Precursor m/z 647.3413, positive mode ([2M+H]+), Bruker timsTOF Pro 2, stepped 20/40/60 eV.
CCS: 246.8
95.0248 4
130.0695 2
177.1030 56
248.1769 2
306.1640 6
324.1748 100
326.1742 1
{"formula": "C16H25N3O2S", "fragments": "306.1640 C16H24N3OS+; 177.1030 C10H13N2O+; 95.0248 C4H3N2O+", "groups": "amide; pyrazole", "smiles": "CC1CN(C(=O)c2cnn(CC3CCCC3)c2)CCS(=O)C1"}
